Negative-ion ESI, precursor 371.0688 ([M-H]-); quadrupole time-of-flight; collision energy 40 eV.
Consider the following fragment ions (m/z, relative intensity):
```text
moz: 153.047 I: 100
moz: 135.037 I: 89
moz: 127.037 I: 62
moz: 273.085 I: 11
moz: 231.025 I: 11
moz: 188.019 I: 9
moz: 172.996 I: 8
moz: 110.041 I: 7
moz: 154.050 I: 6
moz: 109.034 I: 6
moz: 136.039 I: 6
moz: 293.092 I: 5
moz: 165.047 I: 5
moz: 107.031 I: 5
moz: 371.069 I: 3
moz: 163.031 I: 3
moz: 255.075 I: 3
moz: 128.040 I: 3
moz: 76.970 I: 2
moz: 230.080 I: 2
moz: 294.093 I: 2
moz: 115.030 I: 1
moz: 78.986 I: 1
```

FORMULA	C16H15F3N2O3S
SMILES	CS(=O)(=O)Nc1ccc(F)cc1C(=O)NCCc1cc(F)ccc1F
